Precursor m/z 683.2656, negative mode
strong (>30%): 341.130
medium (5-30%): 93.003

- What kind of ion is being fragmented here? [2M-H]-
- Neutral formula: C14H22N4O4S
- Which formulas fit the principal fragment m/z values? 93.003 C2H5O2S-
- Top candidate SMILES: CN1C(=O)CCC(CNS(=O)(=O)C2COC2)C1c1cnn(C)c1
- Which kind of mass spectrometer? Bruker timsTOF Pro 2
- Which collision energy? stepped 20/40/60 eV
- CCS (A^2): 245.7
